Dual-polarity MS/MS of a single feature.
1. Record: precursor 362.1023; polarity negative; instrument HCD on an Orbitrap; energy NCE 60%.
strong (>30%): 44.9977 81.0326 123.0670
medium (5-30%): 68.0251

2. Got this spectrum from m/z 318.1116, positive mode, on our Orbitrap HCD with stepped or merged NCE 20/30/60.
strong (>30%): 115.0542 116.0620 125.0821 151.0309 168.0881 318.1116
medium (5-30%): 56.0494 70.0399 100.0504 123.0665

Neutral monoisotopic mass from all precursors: 317.1041 from 362.1023 as [M+HCOO]-, 317.1043 from 318.1116 as [M+H]+.
FORMULA	C15H16ClN5O
FRAGMENTS	from the [M+H]+ precursor, 168.0881 C6H10N5O+, 151.0309 C9H8Cl+, 125.0821 C5H9N4+, 116.0620 C9H8+, 115.0542 C9H7+
SMILES	O=C(NC1CCc2c(Cl)cccc21)N1CCn2cnnc2C1
